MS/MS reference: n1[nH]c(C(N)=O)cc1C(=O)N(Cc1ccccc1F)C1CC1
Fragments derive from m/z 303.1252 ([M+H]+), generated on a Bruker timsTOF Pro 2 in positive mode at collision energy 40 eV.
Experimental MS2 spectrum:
83.029/0.05, 109.045/1.00 = C7H6F+, 121.004/0.09 = C5HN2O2+, 149.077/0.02 = C10H10F+
